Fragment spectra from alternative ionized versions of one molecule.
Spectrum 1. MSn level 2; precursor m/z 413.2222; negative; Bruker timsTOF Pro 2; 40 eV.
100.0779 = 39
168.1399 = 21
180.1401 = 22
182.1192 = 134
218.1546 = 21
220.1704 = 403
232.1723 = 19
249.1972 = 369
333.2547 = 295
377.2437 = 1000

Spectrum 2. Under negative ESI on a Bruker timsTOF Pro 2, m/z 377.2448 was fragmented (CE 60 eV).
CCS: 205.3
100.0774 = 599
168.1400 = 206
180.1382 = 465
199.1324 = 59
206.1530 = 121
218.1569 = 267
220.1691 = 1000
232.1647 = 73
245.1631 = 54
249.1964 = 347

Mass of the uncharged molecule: 378.2528 from 413.2222 as [M+Cl]-, 378.2521 from 377.2448 as [M-H]-.
{"formula": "C21H34N2O4", "fragments": "from the [M+Cl]- precursor, 377.2437 C21H33N2O4-, 333.2547 C20H33N2O2-, 249.1972 C15H25N2O-, 220.1704 C14H22NO-, 182.1192 C10H16NO2-", "smiles": "CCC(C)C(=O)N1CCCC(C(=O)N2CCC(C(=O)O)C3CCCCC32)C1"}
